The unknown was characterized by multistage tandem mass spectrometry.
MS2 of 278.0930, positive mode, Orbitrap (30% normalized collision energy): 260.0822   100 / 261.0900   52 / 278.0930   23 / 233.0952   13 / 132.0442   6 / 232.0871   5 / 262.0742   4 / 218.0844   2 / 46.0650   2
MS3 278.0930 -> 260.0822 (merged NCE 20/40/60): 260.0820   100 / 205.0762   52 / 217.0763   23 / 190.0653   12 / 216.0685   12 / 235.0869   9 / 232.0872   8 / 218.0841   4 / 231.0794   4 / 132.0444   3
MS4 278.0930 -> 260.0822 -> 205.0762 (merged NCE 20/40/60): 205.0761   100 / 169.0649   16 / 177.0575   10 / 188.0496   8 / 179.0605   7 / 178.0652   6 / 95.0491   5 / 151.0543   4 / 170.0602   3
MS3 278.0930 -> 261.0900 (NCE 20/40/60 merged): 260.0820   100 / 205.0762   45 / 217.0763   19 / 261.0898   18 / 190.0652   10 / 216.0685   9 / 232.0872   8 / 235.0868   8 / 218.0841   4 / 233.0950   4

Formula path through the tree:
C16H12N3O2+ -(H2O)-> C16H10N3O+ -(C2HNO)-> C14H9N2+
C16H12N3O2+ -(HO)-> C16H11N3O+
{"adduct": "[M+H]+", "formula": "C16H11N3O2", "class": "Indoles and derivatives / Hydroxyindoles", "smiles": "O=Nc1c(-c2c(O)[nH]c3ccccc23)[nH]c2ccccc12", "name": "INDIRUBIN-3'-MONOXIME"}
